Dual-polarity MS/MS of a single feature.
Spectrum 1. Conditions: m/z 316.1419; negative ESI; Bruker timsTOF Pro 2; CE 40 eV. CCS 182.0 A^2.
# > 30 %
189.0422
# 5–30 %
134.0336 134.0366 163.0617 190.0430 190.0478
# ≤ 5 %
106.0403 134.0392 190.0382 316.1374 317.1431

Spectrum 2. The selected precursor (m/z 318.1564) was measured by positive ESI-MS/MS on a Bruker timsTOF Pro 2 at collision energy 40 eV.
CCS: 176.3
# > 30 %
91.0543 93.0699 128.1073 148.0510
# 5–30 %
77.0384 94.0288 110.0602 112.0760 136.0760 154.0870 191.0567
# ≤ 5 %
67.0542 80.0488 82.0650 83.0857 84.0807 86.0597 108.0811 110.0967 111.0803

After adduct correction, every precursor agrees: 317.1492 from 316.1419 as [M-H]-; 317.1491 from 318.1564 as [M+H]+.
Neutral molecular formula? C15H19N5O3. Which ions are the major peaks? from the [M+H]+ precursor, 148.0510 C7H6N3O+, 128.1073 C7H14NO+, 93.0699 C7H9+, 91.0543 C7H7+, 77.0384 C6H5+. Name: (1R,3S,5S)-N-{[3-(furan-2-yl)-1H-1,2,4-triazol-5-yl]methyl}-3-hydroxy-8-azabicyclo[3.2.1]octane-8-carboxamide. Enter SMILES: O=C(NCc1nc(-c2ccco2)n[nH]1)N1C2CCC1CC(O)C2.
